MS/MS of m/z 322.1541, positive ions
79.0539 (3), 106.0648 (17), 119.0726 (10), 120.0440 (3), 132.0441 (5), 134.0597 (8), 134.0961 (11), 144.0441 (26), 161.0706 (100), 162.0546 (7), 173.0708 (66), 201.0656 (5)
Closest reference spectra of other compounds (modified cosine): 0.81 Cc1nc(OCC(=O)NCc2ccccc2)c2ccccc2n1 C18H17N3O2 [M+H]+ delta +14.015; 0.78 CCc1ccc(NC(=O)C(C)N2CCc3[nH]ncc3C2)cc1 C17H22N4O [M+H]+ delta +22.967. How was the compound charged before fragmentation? [M+H]+. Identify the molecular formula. C19H19N3O2. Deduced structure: CCc1ccccc1NC(=O)COc1nc(C)nc2ccccc12. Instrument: Orbitrap ID-X. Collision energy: NCE 60%.
